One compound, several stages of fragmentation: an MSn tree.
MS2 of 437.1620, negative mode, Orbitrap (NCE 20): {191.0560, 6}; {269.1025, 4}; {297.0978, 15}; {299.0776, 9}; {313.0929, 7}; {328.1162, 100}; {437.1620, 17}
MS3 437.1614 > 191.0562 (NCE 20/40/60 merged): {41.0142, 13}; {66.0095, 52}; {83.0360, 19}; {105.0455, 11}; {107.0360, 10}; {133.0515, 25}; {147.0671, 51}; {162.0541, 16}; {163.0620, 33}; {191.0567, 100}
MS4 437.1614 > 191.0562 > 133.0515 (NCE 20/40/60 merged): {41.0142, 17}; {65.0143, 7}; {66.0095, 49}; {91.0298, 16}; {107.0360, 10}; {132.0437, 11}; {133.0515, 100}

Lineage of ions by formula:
C23H22FN4O4- -(C15H15FO2)-> C8H7N4O2- -(C2H2O2)-> C6H5N4-
{"adduct": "[M-H]-", "formula": "C23H23FN4O4", "smiles": "O=C(OC)C1=C(C)Nc2ncnn2C1c1ccc(OCc2ccccc2F)c(OCC)c1"}
